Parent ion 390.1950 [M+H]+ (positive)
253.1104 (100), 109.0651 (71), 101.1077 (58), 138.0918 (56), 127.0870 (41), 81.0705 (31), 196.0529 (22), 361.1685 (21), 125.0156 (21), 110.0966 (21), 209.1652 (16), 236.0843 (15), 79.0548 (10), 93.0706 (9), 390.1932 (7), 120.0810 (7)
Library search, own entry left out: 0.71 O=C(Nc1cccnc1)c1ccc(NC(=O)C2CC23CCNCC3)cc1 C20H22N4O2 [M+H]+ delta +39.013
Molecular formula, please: C21H28ClN3O2
Identify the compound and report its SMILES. CC1CN(C(=O)C2CC23CCNCC3)CCN1C(=O)Cc1cccc(Cl)c1
What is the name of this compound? 1-(4-{6-azaspiro[2.5]octane-1-carbonyl}-2-methylpiperazin-1-yl)-2-(3-chlorophenyl)ethan-1-one
MS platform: Bruker timsTOF Pro 2
Which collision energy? 40 eV
Collision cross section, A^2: 185.6
